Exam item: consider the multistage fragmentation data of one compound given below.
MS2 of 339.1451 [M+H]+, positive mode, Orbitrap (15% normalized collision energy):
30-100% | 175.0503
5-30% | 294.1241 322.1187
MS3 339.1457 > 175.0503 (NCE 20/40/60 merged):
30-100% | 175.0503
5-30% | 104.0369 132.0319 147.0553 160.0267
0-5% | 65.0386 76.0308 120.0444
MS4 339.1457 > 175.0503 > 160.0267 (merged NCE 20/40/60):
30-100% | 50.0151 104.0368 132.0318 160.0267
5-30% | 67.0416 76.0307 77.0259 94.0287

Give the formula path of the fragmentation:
C18H19N4O3+ -(C9H12N2O)-> C9H7N2O2+ -(CH3)-> C8H4N2O2+
Neutral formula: C18H18N4O3. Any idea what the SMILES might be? COc1ccn2ncc(C(=O)NC(Cc3ccccc3)C(N)=O)c2c1.
